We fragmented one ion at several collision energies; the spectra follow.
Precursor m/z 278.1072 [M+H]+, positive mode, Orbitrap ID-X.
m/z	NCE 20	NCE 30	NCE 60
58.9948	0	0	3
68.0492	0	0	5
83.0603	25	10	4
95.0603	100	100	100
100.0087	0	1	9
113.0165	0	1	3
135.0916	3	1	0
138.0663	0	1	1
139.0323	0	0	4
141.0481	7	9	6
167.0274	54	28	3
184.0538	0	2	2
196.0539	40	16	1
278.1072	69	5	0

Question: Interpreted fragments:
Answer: 196.0539 C8H10N3OS+, 167.0274 C7H7N2OS+, 95.0603 C5H7N2+, 83.0603 C4H7N2+
Question: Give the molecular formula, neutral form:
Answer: C12H15N5OS
Question: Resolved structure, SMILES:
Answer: n1(C)nccc1CNC(=O)c1cnc(NC2CC2)s1
